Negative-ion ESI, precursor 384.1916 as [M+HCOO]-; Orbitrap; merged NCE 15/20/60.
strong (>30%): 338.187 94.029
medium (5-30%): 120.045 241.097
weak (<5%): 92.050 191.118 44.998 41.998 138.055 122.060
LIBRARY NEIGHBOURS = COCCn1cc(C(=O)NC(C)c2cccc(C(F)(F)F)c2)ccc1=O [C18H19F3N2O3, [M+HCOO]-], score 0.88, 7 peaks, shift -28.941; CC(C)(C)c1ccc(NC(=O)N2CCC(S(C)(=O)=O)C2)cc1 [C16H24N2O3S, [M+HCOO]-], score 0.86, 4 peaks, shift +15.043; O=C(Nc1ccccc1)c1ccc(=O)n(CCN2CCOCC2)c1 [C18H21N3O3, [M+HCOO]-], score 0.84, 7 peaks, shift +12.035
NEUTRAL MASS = 339.1947
FORMULA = C20H25N3O2
NAME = N-(4-ETHYLPHENYL)-6-OXO-1-[2-(PYRROLIDIN-1-YL)ETHYL]-1,6-DIHYDROPYRIDINE-3-CARBOXAMIDE
SMILES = CCc1ccc(NC(=O)c2ccc(=O)n(CCN3CCCC3)c2)cc1
